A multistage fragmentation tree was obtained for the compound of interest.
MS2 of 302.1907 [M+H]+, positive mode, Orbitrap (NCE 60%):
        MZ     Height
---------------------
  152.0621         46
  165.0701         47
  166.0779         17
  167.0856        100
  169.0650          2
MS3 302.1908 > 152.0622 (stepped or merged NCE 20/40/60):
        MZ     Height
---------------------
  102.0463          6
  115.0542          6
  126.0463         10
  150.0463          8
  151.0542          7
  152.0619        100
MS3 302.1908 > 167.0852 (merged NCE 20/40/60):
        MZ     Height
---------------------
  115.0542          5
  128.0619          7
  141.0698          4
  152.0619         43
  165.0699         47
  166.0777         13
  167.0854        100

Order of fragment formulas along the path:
C22H24N+ -(C9H13N)-> C13H11+
Formula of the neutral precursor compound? C22H23N. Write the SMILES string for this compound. CC(Cc1ccccc1)NC(c1ccccc1)c1ccccc1. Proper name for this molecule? N-Benzhydryl-alpha-methylphenethylamine.
